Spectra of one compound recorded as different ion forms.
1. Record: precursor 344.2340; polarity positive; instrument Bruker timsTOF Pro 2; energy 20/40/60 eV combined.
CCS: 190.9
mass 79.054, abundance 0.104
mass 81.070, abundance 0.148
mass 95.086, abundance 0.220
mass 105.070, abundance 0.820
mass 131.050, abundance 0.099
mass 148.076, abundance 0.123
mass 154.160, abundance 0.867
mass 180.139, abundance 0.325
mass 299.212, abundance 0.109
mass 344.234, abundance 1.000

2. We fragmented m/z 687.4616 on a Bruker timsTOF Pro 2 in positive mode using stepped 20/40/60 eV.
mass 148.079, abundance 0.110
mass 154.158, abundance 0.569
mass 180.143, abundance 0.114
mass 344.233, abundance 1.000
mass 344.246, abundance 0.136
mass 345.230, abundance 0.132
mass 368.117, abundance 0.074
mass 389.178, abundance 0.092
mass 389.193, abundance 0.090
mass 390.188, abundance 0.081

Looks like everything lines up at 343.2267 from 344.2340 as [M+H]+; 343.2272 from 687.4616 as [2M+H]+ neutral.
FORMULA: C20H29N3O2
FRAGMENTS: from the [2M+H]+ precursor, 344.233 C20H30N3O2+, 154.158 C10H20N+
SMILES: NC(=O)Cc1ccc(CNC(=O)N2CCCC(C3CCCC3)C2)cc1
